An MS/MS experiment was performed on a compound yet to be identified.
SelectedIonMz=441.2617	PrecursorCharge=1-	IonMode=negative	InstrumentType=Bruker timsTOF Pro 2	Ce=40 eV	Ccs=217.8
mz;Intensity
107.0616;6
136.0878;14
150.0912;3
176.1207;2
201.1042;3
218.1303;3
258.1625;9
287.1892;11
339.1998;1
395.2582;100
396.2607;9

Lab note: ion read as [M+HCOO]-, so M = 441.2617 - 44.9982 = 396.2635 Da.
The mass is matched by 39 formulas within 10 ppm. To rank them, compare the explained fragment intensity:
C22H32N6O -0.7 ppm, 100%
C22H37FN2OS +6.1 ppm, 100%
C19H36N6OS -9.2 ppm, 100%
Rather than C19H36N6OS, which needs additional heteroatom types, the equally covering C22H32N6O is selected (-0.7 ppm, RDBE 10).
What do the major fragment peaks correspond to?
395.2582 C22H31N6O-, loss of formic acid from the adduct (CH2O2)
287.1892 C16H23N4O-, loss of C7H10N2O2
258.1625 C15H20N3O-, loss of C8H13N3O2
218.1303 C12H16N3O-, loss of C11H17N3O2
201.1042 C12H13N2O-, loss of C11H20N4O2
136.0878 C7H10N3-, loss of C16H23N3O3
107.0616 C6H7N2-, loss of C17H26N4O3
The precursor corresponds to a C22H32N6O species with structure CCC(NC(=O)C1CCN(c2ccc(C)cn2)CC1)c1nnc2n1CCCCC2.
